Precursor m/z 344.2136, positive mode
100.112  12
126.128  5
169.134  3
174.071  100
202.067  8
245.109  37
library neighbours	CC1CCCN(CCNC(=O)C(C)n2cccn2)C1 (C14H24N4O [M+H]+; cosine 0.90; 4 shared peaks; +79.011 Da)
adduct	[M+H]+
candidate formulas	C20H26FN3O (+1.0 ppm), C10H24F3N9O (+2.1 ppm), C10H27F2N9S (-4.4 ppm), C19H31ClFNO (-4.4 ppm), C12H25N9O3 (-5.0 ppm); 13 CHNOPSFCl formulas within 5 ppm
formula	C20H26FN3O
precursor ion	C20H27FN3O+
smiles	c1ccc(CC(=O)NCCN2CCCCC2C)n1-c1ccc(F)cc1
name	2-[1-(4-FLUOROPHENYL)-1H-PYRROL-2-YL]-N-[2-(2-METHYLPIPERIDIN-1-YL)ETHYL]ACETAMIDE
instrument	Orbitrap ID-X
collision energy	NCE 45%
